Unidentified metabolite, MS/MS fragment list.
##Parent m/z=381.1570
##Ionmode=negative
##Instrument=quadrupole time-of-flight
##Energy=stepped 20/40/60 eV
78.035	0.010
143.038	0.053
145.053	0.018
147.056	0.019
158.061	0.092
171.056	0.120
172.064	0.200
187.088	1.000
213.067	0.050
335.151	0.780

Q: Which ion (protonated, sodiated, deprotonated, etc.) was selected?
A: [M+HCOO]-
Q: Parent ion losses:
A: CH2O2 (formic acid from the adduct) to 335.151
Q: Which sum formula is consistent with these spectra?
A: C19H20N4O2
Q: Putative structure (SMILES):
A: COc1cc(CNC(=O)NC(C)c2ccncc2)c2ccccc2n1
